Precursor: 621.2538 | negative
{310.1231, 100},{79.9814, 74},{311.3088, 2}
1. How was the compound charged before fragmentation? [2M-H]-
2. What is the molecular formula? C14H21N3O3S
3. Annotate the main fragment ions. 310.1231 C14H20N3O3S-, 79.9814 H2NO2S-
4. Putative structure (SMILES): CC1CCCCN1C(=O)c1ccc(CNS(N)(=O)=O)cc1
5. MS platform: Bruker timsTOF Pro 2
6. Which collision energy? 40 eV
7. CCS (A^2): 239.1
